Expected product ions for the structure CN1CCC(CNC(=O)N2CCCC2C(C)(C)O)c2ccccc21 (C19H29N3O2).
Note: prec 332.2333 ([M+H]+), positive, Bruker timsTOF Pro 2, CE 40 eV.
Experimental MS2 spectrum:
intense, > 30 %: 112.1123 [C7H14N+]	138.0918 [C8H12NO+]	160.1126 [C11H14N+]	203.1186 [C12H15N2O+] | moderate, 5–30 %: 95.0855 [C7H11+]	118.0655 [C8H8N+]	130.1231 [C7H16NO+]	132.0812 [C9H10N+]
